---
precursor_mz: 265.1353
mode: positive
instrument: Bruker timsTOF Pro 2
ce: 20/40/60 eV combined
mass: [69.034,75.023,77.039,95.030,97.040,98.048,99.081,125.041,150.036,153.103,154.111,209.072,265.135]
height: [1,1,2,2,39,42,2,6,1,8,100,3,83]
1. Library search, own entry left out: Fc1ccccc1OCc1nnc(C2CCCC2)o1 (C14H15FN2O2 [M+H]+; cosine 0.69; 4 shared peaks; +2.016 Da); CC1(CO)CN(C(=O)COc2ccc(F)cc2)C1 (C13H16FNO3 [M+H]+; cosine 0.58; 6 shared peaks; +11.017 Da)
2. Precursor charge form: [M+H]+
3. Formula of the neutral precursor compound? C14H17FN2O2
4. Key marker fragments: 77.039 = phenyl
5. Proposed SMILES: CC(C)(C)Cc1nnc(COc2ccccc2F)o1
6. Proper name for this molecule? 2-(2,2-dimethylpropyl)-5-[(2-fluorophenoxy)methyl]-1,3,4-oxadiazole
